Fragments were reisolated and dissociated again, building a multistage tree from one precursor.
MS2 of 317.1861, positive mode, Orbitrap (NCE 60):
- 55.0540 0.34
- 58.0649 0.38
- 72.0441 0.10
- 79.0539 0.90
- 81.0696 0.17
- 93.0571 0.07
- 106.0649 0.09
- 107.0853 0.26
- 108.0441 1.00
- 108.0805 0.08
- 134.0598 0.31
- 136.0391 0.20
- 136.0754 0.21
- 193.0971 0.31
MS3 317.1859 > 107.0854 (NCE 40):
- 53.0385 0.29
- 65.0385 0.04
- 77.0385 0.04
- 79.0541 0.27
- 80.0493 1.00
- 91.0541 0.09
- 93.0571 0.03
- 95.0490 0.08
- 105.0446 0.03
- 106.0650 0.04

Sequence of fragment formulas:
C18H25N2O3+ -(C10H14N2O3)-> C8H11+
Question: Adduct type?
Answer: [M+H]+
Question: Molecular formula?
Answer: C18H24N2O3
Question: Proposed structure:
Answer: CN1CCOc2ccc(NC(=O)CCC3CCCC3)cc2C1=O
